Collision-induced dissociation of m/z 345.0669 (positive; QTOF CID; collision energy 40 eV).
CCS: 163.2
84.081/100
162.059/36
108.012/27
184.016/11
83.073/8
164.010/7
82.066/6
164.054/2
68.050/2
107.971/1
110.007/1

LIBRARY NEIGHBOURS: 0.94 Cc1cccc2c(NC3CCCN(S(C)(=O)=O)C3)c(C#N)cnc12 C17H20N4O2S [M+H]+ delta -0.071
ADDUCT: [M+H]+
CANDIDATE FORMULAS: C18H11F3N2S (+0.3 ppm), C10H15F3N4O2S2 (+2.2 ppm), C10H10F2N8O2S (-5.6 ppm), C8H15ClFN6O4P (+9.1 ppm); 121 CHNOPSFCl formulas within 10 ppm
FORMULA: C10H15F3N4O2S2
DIAGNOSTIC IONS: 84.081 = tetrahydropyridinium (piperidine type)
GROUPS: sulfonamide; piperidine; trifluoromethyl
NAME: 1-methanesulfonyl-N-methyl-N-[3-(trifluoromethyl)-1,2,4-thiadiazol-5-yl]piperidin-4-amine
SMILES: CN(c1nc(C(F)(F)F)ns1)C1CCN(S(C)(=O)=O)CC1
